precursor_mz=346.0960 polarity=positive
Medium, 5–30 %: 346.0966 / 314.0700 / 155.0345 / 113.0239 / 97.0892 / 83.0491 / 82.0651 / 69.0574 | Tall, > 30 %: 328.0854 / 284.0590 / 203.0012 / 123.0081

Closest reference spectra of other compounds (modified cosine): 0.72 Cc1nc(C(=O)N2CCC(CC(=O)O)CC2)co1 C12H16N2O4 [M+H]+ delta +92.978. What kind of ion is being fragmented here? [M+H]+. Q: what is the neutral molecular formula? C14H19NO7S. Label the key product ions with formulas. 328.0854 C14H18NO6S+, 284.0590 C12H14NO5S+, 123.0081 C6H3O3+. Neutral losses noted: H2O (water) to 328.0854. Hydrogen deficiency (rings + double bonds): 6. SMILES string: COC(=O)c1cc(S(=O)(=O)N2CCC(CC(=O)O)CC2)oc1C. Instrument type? Bruker timsTOF Pro 2. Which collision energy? 20/40/60 eV combined. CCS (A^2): 178.2.
